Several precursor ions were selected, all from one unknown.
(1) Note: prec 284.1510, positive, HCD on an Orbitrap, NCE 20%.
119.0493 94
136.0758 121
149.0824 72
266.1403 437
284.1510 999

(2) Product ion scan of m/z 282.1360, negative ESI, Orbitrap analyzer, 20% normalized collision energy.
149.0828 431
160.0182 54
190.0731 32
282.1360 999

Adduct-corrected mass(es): 283.1437 from 284.1510 as [M+H]+, 283.1433 from 282.1360 as [M-H]-.
1. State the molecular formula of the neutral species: C15H17N5O
2. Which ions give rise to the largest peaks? from the [M-H]- precursor, 190.0731 C8H8N5O-; 149.0828 C7H9N4-
3. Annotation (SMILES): CCc1nn(C)c2n[nH]c(NC(=O)c3ccc(C)cc3)c12
